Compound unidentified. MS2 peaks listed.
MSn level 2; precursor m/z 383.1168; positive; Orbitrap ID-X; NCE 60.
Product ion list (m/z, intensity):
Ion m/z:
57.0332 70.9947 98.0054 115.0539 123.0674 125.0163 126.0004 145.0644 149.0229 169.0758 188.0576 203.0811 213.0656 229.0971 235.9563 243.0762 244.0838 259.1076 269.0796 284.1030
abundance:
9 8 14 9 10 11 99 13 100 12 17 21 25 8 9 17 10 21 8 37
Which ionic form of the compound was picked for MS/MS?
[M+H]+
Write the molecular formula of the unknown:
C19H18N4O3S
Substructures:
amide, methoxy, benzene ring, thiazole
Enter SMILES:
COc1ccccc1-c1ccc(=O)n(C2CN(C(=O)c3scnc3C)C2)n1
